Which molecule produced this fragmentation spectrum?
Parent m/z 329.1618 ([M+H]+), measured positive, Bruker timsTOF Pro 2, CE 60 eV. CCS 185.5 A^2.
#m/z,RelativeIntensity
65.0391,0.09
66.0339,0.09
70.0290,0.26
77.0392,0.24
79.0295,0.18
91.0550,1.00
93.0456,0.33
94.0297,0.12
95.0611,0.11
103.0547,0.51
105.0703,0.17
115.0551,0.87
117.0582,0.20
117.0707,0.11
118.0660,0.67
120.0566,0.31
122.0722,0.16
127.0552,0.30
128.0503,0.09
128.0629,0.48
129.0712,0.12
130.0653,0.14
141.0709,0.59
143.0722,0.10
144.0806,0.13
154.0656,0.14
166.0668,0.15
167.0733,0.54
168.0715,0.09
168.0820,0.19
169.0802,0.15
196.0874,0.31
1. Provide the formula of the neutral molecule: C17H20N4O3
2. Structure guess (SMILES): O=C(NCCO)c1ccc(N2CCOC(c3ccccc3)C2)nn1
3. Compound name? N-(2-hydroxyethyl)-6-(2-phenylmorpholin-4-yl)pyridazine-3-carboxamide
